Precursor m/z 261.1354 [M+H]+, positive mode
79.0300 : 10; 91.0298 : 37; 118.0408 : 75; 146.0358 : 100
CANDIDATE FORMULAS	C13H16N4O2 (+3.1 ppm), C7H18F2N4O4 (-5.7 ppm), C12H20O6 (+8.2 ppm), C10H20N4O2S (-9.9 ppm); 12 CHNOPSFCl formulas within 10 ppm
FORMULA	C13H16N4O2
SMILES	CC1CN(C(=O)c2cnn3cccnc23)CC(C)O1
INSTRUMENT	Bruker timsTOF Pro 2
COLLISION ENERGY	60 eV
CCS	155.9
